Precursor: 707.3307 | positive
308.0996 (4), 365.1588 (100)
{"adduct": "[2M+Na]+", "formula": "C18H22N4O3", "instrument": "Bruker timsTOF Pro 2", "collision_energy": "stepped 20/40/60 eV", "ccs": "273.6"}
